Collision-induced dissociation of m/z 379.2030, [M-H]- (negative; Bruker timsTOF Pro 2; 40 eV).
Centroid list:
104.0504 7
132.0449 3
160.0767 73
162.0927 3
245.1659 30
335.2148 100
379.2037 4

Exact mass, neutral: 380.2100
Assign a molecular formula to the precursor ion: C23H27N2O3-
Major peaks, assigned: 335.2148 C22H27N2O-; 245.1659 C15H21N2O-; 160.0767 C10H10NO-; 104.0504 C7H6N-
m/z 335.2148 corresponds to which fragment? C22H27N2O-
Which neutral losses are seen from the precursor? CO2 (carbon dioxide) to 335.2148
Composition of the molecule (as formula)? C23H28N2O3
What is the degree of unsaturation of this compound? 11
Detected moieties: carboxylic acid, amide, tertiary amine, benzene ring, piperidine
Top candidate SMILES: CC(C(=O)NCc1ccc(C(=O)O)cc1)N1CCCC(C)(c2ccccc2)C1
What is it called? 4-{[2-(3-methyl-3-phenylpiperidin-1-yl)propanamido]methyl}benzoic acid
